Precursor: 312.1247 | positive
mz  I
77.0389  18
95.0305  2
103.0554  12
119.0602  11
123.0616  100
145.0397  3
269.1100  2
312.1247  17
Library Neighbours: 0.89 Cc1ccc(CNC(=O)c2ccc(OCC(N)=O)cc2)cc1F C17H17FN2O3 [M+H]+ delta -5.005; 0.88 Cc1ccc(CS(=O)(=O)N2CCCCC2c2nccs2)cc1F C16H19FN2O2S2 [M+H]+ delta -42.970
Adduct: [M+H]+
Formula: C16H14FN5O
Fragments: 123.0616 C8H8F+; 77.0389 C6H5+
Smiles: Cc1cc(CNC(=O)c2ccc(-n3cnnn3)cc2)ccc1F
Name: N-[(4-fluoro-3-methylphenyl)methyl]-4-(1H-1,2,3,4-tetrazol-1-yl)benzamide
Instrument: Bruker timsTOF Pro 2
Collision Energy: 20/40/60 eV combined
Ccs: 191.6
